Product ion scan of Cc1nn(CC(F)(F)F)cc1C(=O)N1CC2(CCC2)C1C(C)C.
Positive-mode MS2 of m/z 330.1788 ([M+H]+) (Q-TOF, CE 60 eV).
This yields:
> 79.055 0.04
> 81.021 0.03
> 81.070 0.07
> 82.029 0.08
> 83.011 0.05
> 93.045 0.04
> 94.053 0.07
> 95.030 0.02
> 110.022 0.07
> 121.040 0.05
> 122.048 0.06
> 171.037 0.17
> 191.044 1.00
